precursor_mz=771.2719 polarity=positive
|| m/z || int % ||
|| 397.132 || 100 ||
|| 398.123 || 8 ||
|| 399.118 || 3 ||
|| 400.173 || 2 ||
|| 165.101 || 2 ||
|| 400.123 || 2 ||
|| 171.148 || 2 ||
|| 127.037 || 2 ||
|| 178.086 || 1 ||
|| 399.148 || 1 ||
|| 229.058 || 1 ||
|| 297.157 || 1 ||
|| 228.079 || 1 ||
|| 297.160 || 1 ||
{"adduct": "[2M+Na]+", "formula": "C18H22N4O3S", "smiles": "N1(C(=O)CNC(=O)c2ccc(OCC)cc2)CCN(c2nccs2)CC1", "instrument": "Bruker timsTOF Pro 2", "collision_energy": "60 eV", "ccs": "275.8"}
